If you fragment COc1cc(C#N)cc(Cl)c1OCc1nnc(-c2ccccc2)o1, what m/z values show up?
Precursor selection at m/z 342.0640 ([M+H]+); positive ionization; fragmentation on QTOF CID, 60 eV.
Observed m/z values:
masses <- c(77.0384, 91.0416, 103.0543, 105.0337, 117.0569, 118.0527, 131.0478, 131.0605, 160.0627)
heights <- c(64, 50, 73, 56, 6, 100, 2, 5, 10)
Collision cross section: 180.8
